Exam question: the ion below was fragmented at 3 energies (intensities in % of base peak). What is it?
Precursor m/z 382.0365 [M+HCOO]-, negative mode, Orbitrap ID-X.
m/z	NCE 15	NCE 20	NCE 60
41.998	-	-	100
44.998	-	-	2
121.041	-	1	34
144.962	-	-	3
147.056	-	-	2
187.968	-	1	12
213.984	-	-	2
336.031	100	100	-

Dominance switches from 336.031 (C15H12Cl2N3O2-) to 41.998 (CNO-) across the collision energy range.
fragments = 336.031 C15H12Cl2N3O2-, 187.968 C7H4Cl2NO-, 121.041 C6H5N2O-, 41.998 CNO-
formula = C15H13Cl2N3O2
smiles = c1cnccc1C(=O)NCCNC(=O)c1ccc(Cl)c(Cl)c1
name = N-{2-[(3,4-dichlorobenzoyl)amino]ethyl}isonicotinamide
